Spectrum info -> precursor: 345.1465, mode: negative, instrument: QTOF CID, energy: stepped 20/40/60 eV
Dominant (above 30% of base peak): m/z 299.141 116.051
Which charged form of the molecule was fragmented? [M+HCOO]-. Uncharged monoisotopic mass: 300.1474. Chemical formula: C17H20N2O3. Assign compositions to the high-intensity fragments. 299.141 C17H19N2O3-; 116.051 C8H6N-. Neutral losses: CH2O2 (formic acid from the adduct) to 299.141. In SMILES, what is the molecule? N#Cc1cccc(CC(=O)NC2CC(O)C23CCOCC3)c1.
